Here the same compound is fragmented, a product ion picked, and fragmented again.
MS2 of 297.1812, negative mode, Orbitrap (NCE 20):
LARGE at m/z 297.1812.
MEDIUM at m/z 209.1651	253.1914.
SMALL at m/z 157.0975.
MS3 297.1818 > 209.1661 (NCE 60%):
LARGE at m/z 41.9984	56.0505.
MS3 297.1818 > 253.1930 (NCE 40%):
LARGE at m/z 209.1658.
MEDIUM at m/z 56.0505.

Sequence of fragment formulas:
C15H25N2O4- -(C3H4O3)-> C12H21N2O-
C15H25N2O4- -(CO2)-> C14H25N2O2-
{"adduct": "[M-H]-", "formula": "C15H26N2O4", "smiles": "CC1OC(C)C(C(=O)N2CCCN(CC(=O)O)CC2)C1C"}
